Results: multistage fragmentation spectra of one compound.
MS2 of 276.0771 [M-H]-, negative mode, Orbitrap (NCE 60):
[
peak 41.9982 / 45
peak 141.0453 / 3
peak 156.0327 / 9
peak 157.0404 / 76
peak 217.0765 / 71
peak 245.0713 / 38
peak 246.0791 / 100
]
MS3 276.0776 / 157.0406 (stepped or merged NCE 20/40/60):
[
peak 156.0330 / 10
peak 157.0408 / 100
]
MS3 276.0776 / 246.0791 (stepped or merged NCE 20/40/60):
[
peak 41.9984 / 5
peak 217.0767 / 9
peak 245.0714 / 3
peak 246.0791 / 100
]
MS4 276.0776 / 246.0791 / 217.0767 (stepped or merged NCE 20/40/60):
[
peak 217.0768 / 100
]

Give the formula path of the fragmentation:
C16H10N3O2-, minus NO gives C16H10N2O-, minus CHO gives C15H9N2-
1. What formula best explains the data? C16H11N3O2
2. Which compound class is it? Indoles and derivatives / Hydroxyindoles
3. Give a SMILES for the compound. O=Nc1c(-c2c(O)[nH]c3ccccc23)[nH]c2ccccc12
4. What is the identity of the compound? INDIRUBIN-3'-MONOXIME
